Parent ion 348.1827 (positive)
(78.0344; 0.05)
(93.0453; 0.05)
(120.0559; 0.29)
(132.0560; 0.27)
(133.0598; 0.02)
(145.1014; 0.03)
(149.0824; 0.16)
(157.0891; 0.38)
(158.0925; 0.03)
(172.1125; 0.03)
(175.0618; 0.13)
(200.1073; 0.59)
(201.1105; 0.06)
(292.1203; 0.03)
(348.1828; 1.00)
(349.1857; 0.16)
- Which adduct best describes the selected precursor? [M+H]+
- what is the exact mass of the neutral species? 347.1746
- Formula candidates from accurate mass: C20H21N5O (+2.3 ppm), C20H29NS2 (+3.7 ppm), C17H31ClNO2P (-7.7 ppm), C13H26N5O4P (+9.2 ppm), C12H28ClF2N5S (+9.3 ppm); 39 CHNOPSFCl formulas within 10 ppm
- Proposed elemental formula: C20H21N5O
- Deduce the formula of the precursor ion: C20H22N5O+
- Interpreted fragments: 292.1203 C16H14N5O+, 200.1073 C13H14NO+, 175.0618 C8H7N4O+, 157.0891 C11H11N+, 149.0824 C7H9N4+, 132.0560 C7H6N3+, 120.0559 C6H6N3+
- Proposed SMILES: c12cc(C(C)(C)C)ccc1cc(C(=O)NCc1nnc3ccccn13)[nH]2
- Name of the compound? 6-tert-butyl-N-({[1,2,4]triazolo[4,3-a]pyridin-3-yl}methyl)-1H-indole-2-carboxamide
- Instrument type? Bruker timsTOF Pro 2
- CE: 20/40/60 eV combined
- CCS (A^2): 199.5
